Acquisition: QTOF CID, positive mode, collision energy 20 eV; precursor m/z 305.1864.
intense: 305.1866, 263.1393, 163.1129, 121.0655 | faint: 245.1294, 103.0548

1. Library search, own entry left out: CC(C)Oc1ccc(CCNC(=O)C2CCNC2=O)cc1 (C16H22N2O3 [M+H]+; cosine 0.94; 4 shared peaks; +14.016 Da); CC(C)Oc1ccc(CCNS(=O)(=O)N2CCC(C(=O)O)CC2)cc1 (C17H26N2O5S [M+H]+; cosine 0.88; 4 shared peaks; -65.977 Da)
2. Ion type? [M+H]+
3. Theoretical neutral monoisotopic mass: 304.1787
4. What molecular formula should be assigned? C17H24N2O3
5. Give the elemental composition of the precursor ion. C17H25N2O3+
6. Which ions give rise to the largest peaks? 263.1393 C14H19N2O3+; 163.1129 C11H15O+; 121.0655 C8H9O+
7. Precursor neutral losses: C3H6 (propene) to 263.1393
8. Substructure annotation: amide; lactam; benzene ring
9. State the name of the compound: 3-methyl-2-oxo-N-{2-[4-(propan-2-yloxy)phenyl]ethyl}pyrrolidine-3-carboxamide
10. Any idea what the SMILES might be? CC(C)Oc1ccc(CCNC(=O)C2(C)CCNC2=O)cc1
